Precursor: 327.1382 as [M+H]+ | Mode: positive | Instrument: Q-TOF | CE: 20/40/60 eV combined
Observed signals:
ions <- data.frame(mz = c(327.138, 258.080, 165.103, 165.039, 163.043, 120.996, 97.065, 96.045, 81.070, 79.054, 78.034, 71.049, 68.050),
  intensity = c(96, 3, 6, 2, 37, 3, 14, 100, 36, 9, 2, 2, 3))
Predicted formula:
C15H22N2O4S
Predicted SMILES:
O=S(=O)(CCC1CCCO1)N1CCC(Oc2cccnc2)C1
Can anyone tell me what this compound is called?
3-({1-[2-(oxolan-2-yl)ethanesulfonyl]pyrrolidin-3-yl}oxy)pyridine
